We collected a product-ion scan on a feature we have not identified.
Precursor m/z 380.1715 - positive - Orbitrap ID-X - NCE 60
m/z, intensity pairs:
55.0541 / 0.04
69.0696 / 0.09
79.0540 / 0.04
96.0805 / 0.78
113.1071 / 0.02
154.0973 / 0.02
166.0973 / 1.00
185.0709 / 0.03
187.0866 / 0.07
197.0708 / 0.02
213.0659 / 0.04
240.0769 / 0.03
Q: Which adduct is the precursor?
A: [M+H]+
Q: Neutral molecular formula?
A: C20H21N5O3
Q: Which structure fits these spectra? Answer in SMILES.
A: O=C(Cn1nc2n(c1=O)CCCCC2)Nc1cnccc1Oc1ccccc1
